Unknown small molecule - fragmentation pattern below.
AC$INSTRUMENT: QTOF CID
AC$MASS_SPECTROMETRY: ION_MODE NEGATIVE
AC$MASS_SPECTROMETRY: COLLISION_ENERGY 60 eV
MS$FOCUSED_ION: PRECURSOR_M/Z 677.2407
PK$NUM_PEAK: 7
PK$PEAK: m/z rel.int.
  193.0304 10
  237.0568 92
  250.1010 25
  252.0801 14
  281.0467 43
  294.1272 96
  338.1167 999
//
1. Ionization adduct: [2M-H]-
2. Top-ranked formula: C17H22ClNO4
3. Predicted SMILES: C1CC(C(=O)NC(c2ccc(Cl)cc2)C(C)CC)OC1C(=O)O
4. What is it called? rac-(2R,5S)-5-{[1-(4-chlorophenyl)-2-methylbutyl]carbamoyl}oxolane-2-carboxylic acid
